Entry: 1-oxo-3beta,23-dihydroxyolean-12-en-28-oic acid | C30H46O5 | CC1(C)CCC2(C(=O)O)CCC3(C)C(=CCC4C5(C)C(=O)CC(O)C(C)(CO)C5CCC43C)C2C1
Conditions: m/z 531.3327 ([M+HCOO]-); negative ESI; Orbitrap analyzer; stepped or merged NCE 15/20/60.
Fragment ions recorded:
- 44.9978 | 28;
- 71.0498 | 52;
- 391.2981 | 85;
- 485.3253 | 1000
